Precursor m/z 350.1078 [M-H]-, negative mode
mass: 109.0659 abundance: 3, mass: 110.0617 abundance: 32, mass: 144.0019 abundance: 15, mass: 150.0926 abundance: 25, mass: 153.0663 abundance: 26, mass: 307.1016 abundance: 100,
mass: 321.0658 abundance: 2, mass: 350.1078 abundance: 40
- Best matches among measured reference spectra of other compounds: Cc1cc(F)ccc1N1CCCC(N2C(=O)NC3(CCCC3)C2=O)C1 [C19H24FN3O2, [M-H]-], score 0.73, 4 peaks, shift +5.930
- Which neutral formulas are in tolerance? C17H19ClFN3O2 (+0.3 ppm), C13H17F4N5S (+2.8 ppm), C9H17F4N5O5 (-4.3 ppm), C11H22N5O4PS (+5.9 ppm); 75 CHNOPSFCl formulas within 10 ppm
- MolecularFormula: C17H19ClFN3O2
- What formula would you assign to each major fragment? 307.1016 C16H17ClFN2O-; 153.0663 C7H9N2O2-; 110.0617 C6H8NO-
- What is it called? 3-[1-(4-chloro-3-fluorophenyl)pyrrolidin-3-yl]-1,3-diazaspiro[4.4]nonane-2,4-dione
- Top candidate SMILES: C1CCCC12NC(=O)N(C1CCN(c3ccc(Cl)c(F)c3)C1)C2=O
- Which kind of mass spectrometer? Bruker timsTOF Pro 2
- CE: 40 eV
- Collision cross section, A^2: 186.6
